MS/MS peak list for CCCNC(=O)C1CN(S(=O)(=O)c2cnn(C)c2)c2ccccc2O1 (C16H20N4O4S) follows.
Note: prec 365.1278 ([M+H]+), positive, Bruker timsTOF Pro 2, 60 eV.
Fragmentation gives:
| m/z | Abund |
| :-: | :-: |
| 78.047 | 5 |
| 79.042 | 3 |
| 91.042 | 5 |
| 93.034 | 3 |
| 104.050 | 18 |
| 105.058 | 46 |
| 106.066 | 4 |
| 109.053 | 9 |
| 112.076 | 6 |
| 116.050 | 4 |
| 117.058 | 5 |
| 119.037 | 25 |
| 120.045 | 48 |
| 132.045 | 4 |
| 133.053 | 100 |
| 144.045 | 25 |
| 160.040 | 21 |
| 161.048 | 31 |
| 162.056 | 77 |
